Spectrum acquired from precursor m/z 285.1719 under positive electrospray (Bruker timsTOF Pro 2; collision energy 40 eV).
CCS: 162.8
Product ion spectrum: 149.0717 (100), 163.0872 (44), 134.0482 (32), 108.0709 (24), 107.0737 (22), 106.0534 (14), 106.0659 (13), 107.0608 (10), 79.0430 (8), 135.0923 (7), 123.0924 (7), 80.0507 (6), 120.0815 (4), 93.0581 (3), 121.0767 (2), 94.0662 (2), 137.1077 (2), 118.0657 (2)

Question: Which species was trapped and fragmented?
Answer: [M+H]+
Question: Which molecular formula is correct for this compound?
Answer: C16H20N4O
Question: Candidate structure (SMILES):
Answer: CCC(NC(=O)NCc1ccc(C)nc1)c1ccncc1
